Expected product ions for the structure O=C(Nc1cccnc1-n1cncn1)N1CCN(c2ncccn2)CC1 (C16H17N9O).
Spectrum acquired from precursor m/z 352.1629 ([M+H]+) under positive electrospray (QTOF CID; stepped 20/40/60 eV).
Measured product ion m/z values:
[122.0718, 59], [133.0525, 20],
[148.0873, 22], [149.0828, 32],
[161.0463, 24], [165.1140, 69],
[188.0574, 100], [191.0933, 66]
Collision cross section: 172.7
